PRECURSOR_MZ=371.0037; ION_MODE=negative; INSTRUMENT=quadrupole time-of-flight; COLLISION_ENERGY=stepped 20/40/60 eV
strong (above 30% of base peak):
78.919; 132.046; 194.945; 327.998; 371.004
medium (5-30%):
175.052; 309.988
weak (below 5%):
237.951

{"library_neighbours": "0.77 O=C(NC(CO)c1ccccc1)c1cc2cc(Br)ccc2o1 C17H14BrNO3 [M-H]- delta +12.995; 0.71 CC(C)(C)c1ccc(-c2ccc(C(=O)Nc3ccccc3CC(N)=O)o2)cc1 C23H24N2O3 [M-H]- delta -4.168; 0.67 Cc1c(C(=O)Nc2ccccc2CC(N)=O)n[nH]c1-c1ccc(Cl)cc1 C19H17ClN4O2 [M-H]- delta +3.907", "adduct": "[M-H]-", "formula": "C17H13BrN2O3", "fragments": "194.945 C8H4BrO-, 132.046 C8H6NO-, 78.919 Br-", "diagnostic_ions": "78.919 = bromide", "smiles": "NC(=O)Cc1ccccc1NC(=O)c1cc2cccc(Br)c2o1"}
